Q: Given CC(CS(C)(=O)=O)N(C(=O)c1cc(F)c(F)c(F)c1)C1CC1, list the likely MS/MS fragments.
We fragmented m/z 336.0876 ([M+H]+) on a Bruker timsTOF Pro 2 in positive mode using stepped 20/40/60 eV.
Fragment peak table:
5–30 %:
336.088 [C14H17F3NO3S+], 256.095 [C13H13F3NO+], 81.014
> 30 %:
159.006 [C7H2F3O+], 131.011 [C6H2F3+]
